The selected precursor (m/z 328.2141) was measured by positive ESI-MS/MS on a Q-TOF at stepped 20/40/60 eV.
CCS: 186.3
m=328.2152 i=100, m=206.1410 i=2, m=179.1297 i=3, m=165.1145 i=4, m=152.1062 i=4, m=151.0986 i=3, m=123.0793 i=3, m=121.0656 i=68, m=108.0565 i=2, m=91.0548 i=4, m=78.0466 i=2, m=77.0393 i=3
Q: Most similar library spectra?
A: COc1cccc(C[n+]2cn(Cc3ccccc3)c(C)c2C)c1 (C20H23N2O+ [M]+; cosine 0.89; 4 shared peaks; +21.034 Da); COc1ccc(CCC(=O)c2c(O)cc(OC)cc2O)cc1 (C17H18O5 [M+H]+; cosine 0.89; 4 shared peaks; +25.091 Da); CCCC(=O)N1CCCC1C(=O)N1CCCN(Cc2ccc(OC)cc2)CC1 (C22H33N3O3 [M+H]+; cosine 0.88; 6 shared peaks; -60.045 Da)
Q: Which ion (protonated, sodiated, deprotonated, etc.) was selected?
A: [M+H]+
Q: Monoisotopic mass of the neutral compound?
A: 327.2059
Q: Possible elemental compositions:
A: C18H25N5O (+2.8 ppm), C14H30FNO6 (+3.4 ppm), C17H29NO5 (+6.9 ppm), C15H29N5OS (-7.5 ppm); 16 CHNOPSFCl formulas within 10 ppm
Q: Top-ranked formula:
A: C18H25N5O
Q: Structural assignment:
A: COc1ccc(CN2CCN(c3ccnc(N(C)C)n3)CC2)cc1
Q: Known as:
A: 4-{4-[(4-methoxyphenyl)methyl]piperazin-1-yl}-N,N-dimethylpyrimidin-2-amine
